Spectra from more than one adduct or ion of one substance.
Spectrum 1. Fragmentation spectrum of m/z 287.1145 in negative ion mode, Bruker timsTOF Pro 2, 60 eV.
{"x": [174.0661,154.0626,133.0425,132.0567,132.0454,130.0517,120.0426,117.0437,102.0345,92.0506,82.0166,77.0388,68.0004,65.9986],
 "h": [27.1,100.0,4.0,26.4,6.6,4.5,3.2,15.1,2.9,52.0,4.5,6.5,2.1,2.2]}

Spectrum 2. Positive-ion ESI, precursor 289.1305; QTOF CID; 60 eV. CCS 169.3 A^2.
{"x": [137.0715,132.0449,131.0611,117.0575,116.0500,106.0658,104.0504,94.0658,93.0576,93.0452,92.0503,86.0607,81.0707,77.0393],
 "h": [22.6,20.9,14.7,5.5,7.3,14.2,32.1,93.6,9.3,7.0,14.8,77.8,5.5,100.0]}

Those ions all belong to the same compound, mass 288.1218 from 287.1145 as [M-H]-; 288.1232 from 289.1305 as [M+H]+.
Composition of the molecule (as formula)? C14H16N4O3. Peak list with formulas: from the [M-H]- precursor, 174.0661 C9H8N3O-; 154.0626 C6H8N3O2-; 132.0567 C7H6N3-; 132.0454 C8H6NO-; 92.0506 C6H6N-. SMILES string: O=C(Cc1noc(C2CNCCO2)n1)Nc1ccccc1.
